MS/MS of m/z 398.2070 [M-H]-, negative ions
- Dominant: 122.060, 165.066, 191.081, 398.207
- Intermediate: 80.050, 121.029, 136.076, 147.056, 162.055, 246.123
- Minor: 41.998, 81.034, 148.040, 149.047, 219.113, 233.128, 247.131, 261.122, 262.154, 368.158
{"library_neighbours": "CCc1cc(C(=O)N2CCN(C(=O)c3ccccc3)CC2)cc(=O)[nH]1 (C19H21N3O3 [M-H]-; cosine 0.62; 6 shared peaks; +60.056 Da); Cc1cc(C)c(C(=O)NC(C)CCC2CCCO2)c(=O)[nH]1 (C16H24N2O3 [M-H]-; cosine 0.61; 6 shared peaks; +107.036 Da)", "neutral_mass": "399.2158", "candidate_formulas": "C17H38ClN3OS2 (-0.5 ppm), C13H28F3N9S (+0.6 ppm), C18H25N9O2 (+2.9 ppm), C22H29N3O4 (-3.8 ppm), C14H31ClFN7O3 (-4.6 ppm); 30 CHNOPSFCl formulas within 5 ppm", "formula": "C22H29N3O4", "precursor_ion": "C22H28N3O4-", "groups": "amide; methoxy; tertiary amine; benzene ring; pyridine; piperidine", "smiles": "COc1ccc(CN2CCC(NC(=O)c3c(C)cc(C)[nH]c3=O)CC2)cc1OC", "name": "EiM08-38956", "instrument": "Orbitrap ID-X", "collision_energy": "NCE 20/45/60 merged"}
